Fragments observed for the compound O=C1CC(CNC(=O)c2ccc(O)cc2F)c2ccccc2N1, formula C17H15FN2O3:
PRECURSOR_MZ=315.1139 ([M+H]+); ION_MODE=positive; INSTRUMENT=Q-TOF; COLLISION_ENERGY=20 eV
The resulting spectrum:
- > 30 %: 139.0199
- 5–30 %: 315.1139, 297.1033, 177.1028, 160.0764
- ≤ 5 %: 203.0829, 118.0656
Ion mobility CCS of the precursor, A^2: 170.6
